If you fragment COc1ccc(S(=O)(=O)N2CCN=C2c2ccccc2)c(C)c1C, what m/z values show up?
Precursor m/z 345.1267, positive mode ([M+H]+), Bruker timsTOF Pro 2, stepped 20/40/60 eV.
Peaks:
(345.1271 100) "C18H21N2O3S+",(242.0853 9) "C11H16NO3S+",(199.0431 78) "C9H11O3S+",(151.0760 25),(145.0767 23) "C9H9N2+",(135.0809 37) "C9H11O+",(120.0572 12) "C8H8O+",(117.0703 11) "C9H9+",(115.0546 14) "C9H7+",(107.0859 28) "C8H11+",(105.0701 93) "C8H9+",(105.0336 9),(103.0544 16) "C8H7+",(91.0543 55) "C7H7+",(79.0543 33) "C6H7+",(77.0386 24) "C6H5+"
